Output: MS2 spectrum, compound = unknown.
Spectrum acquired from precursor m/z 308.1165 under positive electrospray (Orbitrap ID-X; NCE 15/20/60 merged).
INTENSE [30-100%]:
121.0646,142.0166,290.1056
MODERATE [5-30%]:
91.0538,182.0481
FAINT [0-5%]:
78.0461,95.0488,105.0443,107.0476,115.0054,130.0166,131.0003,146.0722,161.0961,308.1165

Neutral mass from [M+H]+: 308.1165 - 1.0073 = 307.1092 Da.
20 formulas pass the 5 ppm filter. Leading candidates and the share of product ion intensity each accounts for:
C10H15F2N5O4 0.0 ppm, 100%
C15H18ClN3O2 +1.5 ppm, 100%
C14H18N3O3P +2.1 ppm, 100%
Fragments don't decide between C15H18ClN3O2 and C10H15F2N5O4 here. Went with C15H18ClN3O2 (+1.5 ppm, RDBE 8).
Interpreting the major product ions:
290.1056 C15H17ClN3O+, loss of water (H2O)
182.0481 C8H9ClN3+, loss of C7H10O2
142.0166 C5H5ClN3+, loss of C10H14O2
121.0646 C8H9O+, loss of C7H10ClN3O; methoxybenzyl
91.0538 C7H7+, loss of C8H12ClN3O2; benzyl/tropylium
Assign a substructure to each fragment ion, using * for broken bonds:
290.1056 *C(C)(CNc1ncc(Cl)cn1)Cc1ccc(OC)cc1
182.0481 *CC(*)(C)CNc1ncc(Cl)cn1
142.0166 *CNc1ncc(Cl)cn1
121.0646 *Cc1ccc(OC)cc1
Output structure COc1ccc(CC(C)(O)CNc2ncc(Cl)cn2)cc1, formula C15H18ClN3O2.
